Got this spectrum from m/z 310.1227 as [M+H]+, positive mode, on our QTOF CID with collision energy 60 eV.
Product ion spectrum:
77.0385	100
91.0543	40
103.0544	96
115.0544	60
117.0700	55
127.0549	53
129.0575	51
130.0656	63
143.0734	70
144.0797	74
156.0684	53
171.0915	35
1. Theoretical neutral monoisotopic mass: 309.1147
2. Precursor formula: C14H20N3O3S+
3. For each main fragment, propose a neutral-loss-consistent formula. 171.0915 C11H11N2+, 103.0544 C8H7+, 91.0543 C7H7+, 77.0385 C6H5+
4. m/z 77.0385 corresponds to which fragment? C6H5+
5. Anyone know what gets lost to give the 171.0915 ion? C3H9NO3S
6. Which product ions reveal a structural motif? 91.0543 = benzyl/tropylium; 77.0385 = phenyl
7. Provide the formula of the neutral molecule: C14H19N3O3S
8. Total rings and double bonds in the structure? 7
9. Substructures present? methoxy, sulfonamide, benzene ring, pyrazole
10. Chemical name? 2-methoxy-N-{1-[3-(1H-pyrazol-1-yl)phenyl]ethyl}ethane-1-sulfonamide
11. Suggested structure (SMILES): COCCS(=O)(=O)NC(C)c1cccc(-n2cccn2)c1
